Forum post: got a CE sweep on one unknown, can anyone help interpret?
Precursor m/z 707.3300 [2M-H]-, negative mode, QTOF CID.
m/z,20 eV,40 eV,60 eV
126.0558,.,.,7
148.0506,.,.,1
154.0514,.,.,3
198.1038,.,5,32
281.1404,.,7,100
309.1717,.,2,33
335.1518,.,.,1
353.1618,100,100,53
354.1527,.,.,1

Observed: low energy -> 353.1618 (C19H21N4O3-) base peak; high energy -> 281.1404 (C16H17N4O-) base peak.
fragments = 353.1618 C19H21N4O3-, 309.1717 C18H21N4O-, 281.1404 C16H17N4O-, 198.1038 C12H12N3-
formula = C19H22N4O3
name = 1-{[(3-cyclopropyl-1-phenyl-1H-pyrazol-5-yl)carbamoyl]methyl}pyrrolidine-2-carboxylic acid
smiles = O=C(CN1CCCC1C(=O)O)Nc1cc(C2CC2)nn1-c1ccccc1
